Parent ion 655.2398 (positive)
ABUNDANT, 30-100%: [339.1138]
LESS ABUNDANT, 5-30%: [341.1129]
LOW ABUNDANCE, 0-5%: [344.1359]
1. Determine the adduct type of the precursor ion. [2M+Na]+
2. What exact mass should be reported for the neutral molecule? 316.1245
3. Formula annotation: C17H20N2O2S
4. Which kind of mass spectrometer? Bruker timsTOF Pro 2
5. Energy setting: 20/40/60 eV combined
6. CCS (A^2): 253.2
